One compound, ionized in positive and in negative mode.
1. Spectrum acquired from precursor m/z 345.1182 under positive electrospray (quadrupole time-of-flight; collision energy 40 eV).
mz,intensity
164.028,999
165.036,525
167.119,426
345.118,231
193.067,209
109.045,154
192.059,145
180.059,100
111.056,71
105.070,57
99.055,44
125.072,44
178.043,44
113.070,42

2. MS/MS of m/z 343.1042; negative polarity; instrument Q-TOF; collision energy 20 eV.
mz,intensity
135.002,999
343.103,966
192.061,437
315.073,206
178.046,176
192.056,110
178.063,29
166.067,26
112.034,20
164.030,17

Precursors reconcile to 344.1109 from 345.1182 as [M+H]+; 344.1115 from 343.1042 as [M-H]-.
Which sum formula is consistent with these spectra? C17H17FN4OS. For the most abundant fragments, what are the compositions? from the [M-H]- precursor, 315.073 C15H12FN4OS-; 192.061 C9H10N3S-; 135.002 C6H3N2S-. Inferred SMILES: c1cc(F)ccc1CNC(=O)CN(CC)c1ncnc2ccsc12.
